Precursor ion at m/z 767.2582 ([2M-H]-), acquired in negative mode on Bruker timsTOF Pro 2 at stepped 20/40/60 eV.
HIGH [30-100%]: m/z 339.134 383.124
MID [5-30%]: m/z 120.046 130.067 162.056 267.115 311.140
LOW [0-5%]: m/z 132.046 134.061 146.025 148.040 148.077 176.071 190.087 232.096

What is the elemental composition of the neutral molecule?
C20H20N2O6
Detected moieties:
carboxylic acid; amide; lactam; methoxy; benzene ring
Annotation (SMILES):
COc1ccc(CNC(=O)CN2C(=O)C(C)Oc3ccccc32)cc1C(=O)O
